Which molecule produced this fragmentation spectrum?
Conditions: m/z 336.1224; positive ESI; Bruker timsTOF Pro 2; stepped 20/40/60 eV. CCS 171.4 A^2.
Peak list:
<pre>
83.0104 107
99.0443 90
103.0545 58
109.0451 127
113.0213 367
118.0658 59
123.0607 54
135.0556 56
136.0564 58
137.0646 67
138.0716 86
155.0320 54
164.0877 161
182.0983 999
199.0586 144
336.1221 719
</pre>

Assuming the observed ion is [M+H]+, M is 336.1224 - 1.0073 = 335.1151 Da.
Formula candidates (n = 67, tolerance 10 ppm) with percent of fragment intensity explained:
C10H15F2N7O4 -0.7 ppm, 100%
C15H17F4NO3 +2.0 ppm, 98%
C13H14FN7O3 +2.7 ppm, 100%
C15H17F4NO3 and C10H15F2N7O4 explain the fragments about equally well. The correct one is C15H17F4NO3 (+2.0 ppm, RDBE 6).
Consistent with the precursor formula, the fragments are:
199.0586 C7H10F3O3+, loss of C8H8FN
182.0983 C7H14F2NO2+, loss of C8H4F2O
164.0877 C7H12F2NO+, loss of C8H6F2O2
113.0213 C3H4F3O+, loss of C12H14FNO2
109.0451 C7H6F+, loss of C8H12F3NO3; fluorobenzyl
99.0443 C5H7O2+, loss of C10H11F4NO
83.0104 C2H2F3+, loss of C13H16FNO3
Possible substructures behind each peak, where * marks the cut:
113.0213 *COCC(F)(F)F
109.0451 *C(*)c1ccccc1F
83.0104 *CC(F)(F)F
Formula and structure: C15H17F4NO3; O=C(CCOCC(F)(F)F)N1CCOC(c2ccccc2F)C1
